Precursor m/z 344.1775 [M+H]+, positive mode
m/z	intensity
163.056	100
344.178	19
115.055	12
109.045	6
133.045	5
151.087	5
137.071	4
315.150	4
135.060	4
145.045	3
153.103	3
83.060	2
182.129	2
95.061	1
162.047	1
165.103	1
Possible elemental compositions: C20H26NO2P (+0.3 ppm), C13H28Cl2FN5 (-1.0 ppm), C19H22FN3O2 (+1.8 ppm), C11H26FN5O4S (+3.7 ppm), C17H30NO2PS (-9.5 ppm); 44 CHNOPSFCl formulas within 10 ppm. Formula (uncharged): C19H22FN3O2. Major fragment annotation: 315.150 C18H20FN2O2+; 163.056 C10H8FO+; 151.087 C8H11N2O+; 137.071 C7H9N2O+; 135.060 C9H8F+; 133.045 C9H6F+; 115.055 C9H7+; 109.045 C7H6F+. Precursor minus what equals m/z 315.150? CH3N. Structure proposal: Cc1c(CNCC2CCOC2c2ccnn2C)oc2ccc(F)cc12. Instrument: Bruker timsTOF Pro 2. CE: stepped 20/40/60 eV. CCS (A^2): 173.2.
